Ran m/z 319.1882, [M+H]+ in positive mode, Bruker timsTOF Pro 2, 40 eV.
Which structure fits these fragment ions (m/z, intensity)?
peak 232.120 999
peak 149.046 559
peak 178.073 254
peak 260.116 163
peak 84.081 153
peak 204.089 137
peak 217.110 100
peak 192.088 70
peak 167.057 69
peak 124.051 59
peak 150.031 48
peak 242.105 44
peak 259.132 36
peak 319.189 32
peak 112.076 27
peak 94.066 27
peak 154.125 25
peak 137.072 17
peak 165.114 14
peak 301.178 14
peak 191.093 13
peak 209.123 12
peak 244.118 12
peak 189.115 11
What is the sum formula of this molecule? C15H22N6O2. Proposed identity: 1-{1-methyl-4-oxo-1H,4H,5H-pyrazolo[3,4-d]pyrimidin-6-yl}-N-propylpiperidine-3-carboxamide. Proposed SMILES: CCCNC(=O)C1CCCN(c2nc3c(cnn3C)c(=O)[nH]2)C1.
